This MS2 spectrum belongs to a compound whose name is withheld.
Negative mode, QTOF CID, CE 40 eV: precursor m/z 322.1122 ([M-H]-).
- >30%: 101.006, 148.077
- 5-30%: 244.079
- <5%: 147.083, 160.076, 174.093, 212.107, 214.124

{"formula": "C16H21NO4S", "smiles": "c1ccc(CC)c(C(=O)N2CCC(C(=O)O)(S(C)=O)CC2)c1"}
